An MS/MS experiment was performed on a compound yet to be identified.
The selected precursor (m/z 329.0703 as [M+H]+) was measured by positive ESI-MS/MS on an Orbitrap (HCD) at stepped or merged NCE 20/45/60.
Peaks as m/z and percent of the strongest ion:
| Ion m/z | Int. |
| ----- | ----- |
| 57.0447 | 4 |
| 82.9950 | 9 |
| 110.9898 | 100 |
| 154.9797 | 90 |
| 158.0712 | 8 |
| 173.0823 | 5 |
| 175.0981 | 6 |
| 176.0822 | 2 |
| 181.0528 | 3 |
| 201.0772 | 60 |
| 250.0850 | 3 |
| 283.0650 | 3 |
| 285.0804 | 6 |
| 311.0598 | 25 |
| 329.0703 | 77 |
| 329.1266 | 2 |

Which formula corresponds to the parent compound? C15H12N4O3S
What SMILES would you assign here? Cc1nc(-c2cccc(NC(=O)c3ccc(C(=O)O)s3)c2)n[nH]1
Assigned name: 5-{[3-(5-methyl-1H-1,2,4-triazol-3-yl)phenyl]carbamoyl}thiophene-2-carboxylic acid
